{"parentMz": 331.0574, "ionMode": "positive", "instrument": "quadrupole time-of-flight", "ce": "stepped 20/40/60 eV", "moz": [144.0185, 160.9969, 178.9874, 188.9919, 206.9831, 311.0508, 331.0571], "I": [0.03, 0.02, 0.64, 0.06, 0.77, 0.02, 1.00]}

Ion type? [M+H]+
Anyone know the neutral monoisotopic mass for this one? 330.0495
Precursor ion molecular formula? C13H11ClF3N4O+
Peak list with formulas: 206.9831 C8H3ClF3O+, 188.9919 C8H4ClF2O+, 178.9874 C7H3ClF3+
Interpret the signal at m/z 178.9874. C7H3ClF3+
The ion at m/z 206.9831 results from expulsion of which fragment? C5H8N4
Which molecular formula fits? C13H10ClF3N4O
rdbe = 9
List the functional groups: amide; benzene ring; trifluoromethyl; aryl chloride
Which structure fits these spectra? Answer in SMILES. O=C(c1cc(Cl)cc(C(F)(F)F)c1)N1CCn2cnnc2C1
